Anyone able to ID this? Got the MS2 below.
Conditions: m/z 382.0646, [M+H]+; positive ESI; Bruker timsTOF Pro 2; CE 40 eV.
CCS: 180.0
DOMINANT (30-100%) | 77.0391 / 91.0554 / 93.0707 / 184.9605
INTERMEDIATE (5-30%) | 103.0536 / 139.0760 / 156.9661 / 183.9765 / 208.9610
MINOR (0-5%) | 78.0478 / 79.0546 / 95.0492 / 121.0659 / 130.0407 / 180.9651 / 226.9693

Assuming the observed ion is [M+H]+, M is 382.0646 - 1.0073 = 381.0573 Da.
Allowing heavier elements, C17H20BrNO4 fits at -0.6 ppm (RDBE 8).
Main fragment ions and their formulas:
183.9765 C7H7BrN+, loss of C10H14O4
139.0760 C8H11O2+, loss of C9H10BrNO2
93.0707 C7H9+, loss of C10H12BrNO4
91.0554 C7H7+, loss of C10H14BrNO4; benzyl/tropylium
77.0391 C6H5+, loss of C11H16BrNO4; phenyl
Substructure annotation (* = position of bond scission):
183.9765 *NC(*)c1ccc(Br)cc1
139.0760 *C(=O)C1CC12CCOCC2
77.0391 *c1ccc(*)cc1
Pretty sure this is O=C(O)CC(NC(=O)C1CC12CCOCC2)c1ccc(Br)cc1 - formula checks out as C17H20BrNO4.
No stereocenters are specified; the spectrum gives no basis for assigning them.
